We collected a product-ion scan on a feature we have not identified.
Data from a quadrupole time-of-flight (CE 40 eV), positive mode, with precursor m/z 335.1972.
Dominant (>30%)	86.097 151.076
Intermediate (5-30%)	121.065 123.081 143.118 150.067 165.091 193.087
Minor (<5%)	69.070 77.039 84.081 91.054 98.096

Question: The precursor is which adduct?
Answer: [M+H]+
Question: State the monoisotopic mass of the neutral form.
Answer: 334.1893
Question: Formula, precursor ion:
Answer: C18H27N2O4+
Question: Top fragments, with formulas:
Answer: 151.076 C9H11O2+, 121.065 C8H9O+, 86.097 C5H12N+
Question: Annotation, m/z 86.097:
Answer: C5H12N+
Question: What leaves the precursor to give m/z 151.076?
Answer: C9H16N2O2
Question: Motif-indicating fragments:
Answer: 91.054 = benzyl/tropylium, 84.081 = tetrahydropyridinium (piperidine type)
Question: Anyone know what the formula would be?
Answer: C18H26N2O4
Question: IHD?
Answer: 7
Question: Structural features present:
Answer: amide, methoxy, benzene ring, piperidine
Question: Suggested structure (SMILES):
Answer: COc1ccc(OC)c(CCC(=O)NCC(=O)N2CCCCC2)c1
